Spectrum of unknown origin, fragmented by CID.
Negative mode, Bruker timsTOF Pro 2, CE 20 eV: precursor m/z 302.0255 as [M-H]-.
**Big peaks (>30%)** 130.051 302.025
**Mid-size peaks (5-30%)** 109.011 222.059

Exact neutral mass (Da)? 303.0332. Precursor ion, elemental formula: C12H13ClNO4S-. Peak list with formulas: 222.059 C11H12NO2S-; 130.051 C5H8NO3-; 109.011 C6H5S-. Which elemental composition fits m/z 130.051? C5H8NO3-. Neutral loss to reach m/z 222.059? CHClO2. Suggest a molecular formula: C12H14ClNO4S. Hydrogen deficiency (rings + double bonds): 6. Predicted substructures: carboxylic acid; amide; morpholine; thiophene; aryl chloride. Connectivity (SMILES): O=C(O)C1CN(C(=O)CCc2ccc(Cl)s2)CCO1.
